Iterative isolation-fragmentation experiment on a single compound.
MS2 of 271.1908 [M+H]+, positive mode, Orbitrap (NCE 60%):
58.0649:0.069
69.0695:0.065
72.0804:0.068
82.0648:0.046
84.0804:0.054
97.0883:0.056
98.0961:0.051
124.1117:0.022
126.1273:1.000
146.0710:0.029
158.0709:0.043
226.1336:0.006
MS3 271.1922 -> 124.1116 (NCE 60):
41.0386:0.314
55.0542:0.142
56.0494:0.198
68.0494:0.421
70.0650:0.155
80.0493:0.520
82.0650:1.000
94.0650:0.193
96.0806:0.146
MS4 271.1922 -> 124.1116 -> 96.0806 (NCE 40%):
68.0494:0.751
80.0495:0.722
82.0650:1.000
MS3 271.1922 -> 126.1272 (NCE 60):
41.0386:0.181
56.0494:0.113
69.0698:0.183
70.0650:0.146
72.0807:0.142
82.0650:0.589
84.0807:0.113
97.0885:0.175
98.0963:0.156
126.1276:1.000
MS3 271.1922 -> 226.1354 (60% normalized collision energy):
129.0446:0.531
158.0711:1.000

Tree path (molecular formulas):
C16H23N4+ -(C8H9N3)-> C8H14N+ -(C2H4)-> C6H10N+
C16H23N4+ -(C8H7N3)-> C8H16N+
C16H23N4+ -(C2H7N)-> C14H16N3+
Suggest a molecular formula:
C16H22N4
Canonical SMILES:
CCN1CCC(CNc2ncnc3ccccc23)CC1
